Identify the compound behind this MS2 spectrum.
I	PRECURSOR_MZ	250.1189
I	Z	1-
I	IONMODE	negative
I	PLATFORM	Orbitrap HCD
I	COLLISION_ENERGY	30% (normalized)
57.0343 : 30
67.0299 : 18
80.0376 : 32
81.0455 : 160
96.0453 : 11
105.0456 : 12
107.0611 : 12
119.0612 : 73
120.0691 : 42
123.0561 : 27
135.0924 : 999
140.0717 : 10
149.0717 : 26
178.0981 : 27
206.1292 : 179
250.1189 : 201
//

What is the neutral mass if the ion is [M-H]-? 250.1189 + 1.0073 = 251.1262 Da.
Mass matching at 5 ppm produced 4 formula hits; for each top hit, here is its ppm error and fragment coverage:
C7H18ClN7O +0.2 ppm, 15%
C10H19F2N3S -2.4 ppm, 76%
C12H17N3O3 -3.2 ppm, 100%
C12H20ClF2N +3.8 ppm, 0%
m/z 206.1292 cannot arise from C10H19F2N3S, but from C12H17N3O3 it is readily C11H16N3O-.
Result: C12H17N3O3 explains the most MS/MS signal at -3.2 ppm, RDBE 6.
Main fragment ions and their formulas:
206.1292 C11H16N3O-, loss of carbon dioxide (CO2)
135.0924 C8H11N2-, loss of C4H5NO3
120.0691 C7H8N2-, loss of C5H8NO3
119.0612 C7H7N2-, loss of C5H9NO3
81.0455 C4H5N2-, loss of C8H11NO3
80.0376 C4H4N2-, loss of C8H12NO3
Explained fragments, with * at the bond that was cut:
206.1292 *C1CCC(=O)N(CC)C1c1nccn1C
81.0455 *c1nccn1C
80.0376 *c1nccn1C
Best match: CCN1C(=O)CCC(C(=O)O)C1c1nccn1C [C12H17N3O3]
